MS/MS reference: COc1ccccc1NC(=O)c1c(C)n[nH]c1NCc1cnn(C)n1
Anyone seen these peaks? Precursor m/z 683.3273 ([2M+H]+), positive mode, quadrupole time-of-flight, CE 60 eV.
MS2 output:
M/Z        Int.       label
96.0557    5.0        C4H6N3+
108.0566   4.9        C5H6N3+
110.0354   12.3
136.0520   8.6        C6H6N3O+
191.1034   26.0       C8H11N6+
193.1201   9.0        C8H13N6+
219.0996   100.0      C9H11N6O+
